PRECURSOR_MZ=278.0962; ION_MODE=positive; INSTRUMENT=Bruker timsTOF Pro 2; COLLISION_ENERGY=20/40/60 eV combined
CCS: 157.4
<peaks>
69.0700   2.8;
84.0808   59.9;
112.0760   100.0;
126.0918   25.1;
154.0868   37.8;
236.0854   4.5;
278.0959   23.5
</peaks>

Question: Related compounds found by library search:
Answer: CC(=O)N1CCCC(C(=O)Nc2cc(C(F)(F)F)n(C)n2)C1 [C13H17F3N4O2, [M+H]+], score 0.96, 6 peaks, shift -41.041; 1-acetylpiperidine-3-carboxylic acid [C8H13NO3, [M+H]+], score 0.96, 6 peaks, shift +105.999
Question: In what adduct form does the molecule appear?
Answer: [M+H]+
Question: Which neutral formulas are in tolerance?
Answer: C13H15N3O2S (+1.5 ppm), C10H16FN3O3S (-2.6 ppm), C8H10F3N7O (-3.5 ppm), C15H13F2NO2 (-9.1 ppm), C13H12FN3O3 (+9.6 ppm); 30 CHNOPSFCl formulas within 10 ppm
Question: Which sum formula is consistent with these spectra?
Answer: C13H15N3O2S
Question: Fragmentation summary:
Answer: 236.0854 C11H14N3OS+, 126.0918 C7H12NO+, 112.0760 C6H10NO+, 84.0808 C5H10N+
Question: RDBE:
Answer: 8
Question: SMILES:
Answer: CC(=O)N1CCCC(c2nc(-c3ccsc3)no2)C1
